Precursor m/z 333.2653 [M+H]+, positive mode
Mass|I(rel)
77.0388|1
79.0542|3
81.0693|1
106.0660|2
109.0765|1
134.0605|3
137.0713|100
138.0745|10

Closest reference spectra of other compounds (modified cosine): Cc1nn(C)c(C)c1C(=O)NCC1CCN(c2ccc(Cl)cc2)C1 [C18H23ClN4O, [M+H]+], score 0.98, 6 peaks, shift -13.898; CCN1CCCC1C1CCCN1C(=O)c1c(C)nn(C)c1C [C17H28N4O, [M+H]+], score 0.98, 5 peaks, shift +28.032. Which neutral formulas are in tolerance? C19H32N4O (+1.2 ppm), C19H40S2 (+2.6 ppm), C17H37N2O2P (-3.7 ppm), C12H29FN10 (+5.9 ppm); 9 CHNOPSFCl formulas within 10 ppm. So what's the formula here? C19H32N4O. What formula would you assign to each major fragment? 137.0713 C7H9N2O+; 79.0542 C6H7+. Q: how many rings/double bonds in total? 6. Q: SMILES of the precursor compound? Cc1nn(C)c(C)c1C(=O)N1CCC(CN2CCCCCC2)CC1. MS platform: Bruker timsTOF Pro 2. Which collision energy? 60 eV. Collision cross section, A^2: 181.2.
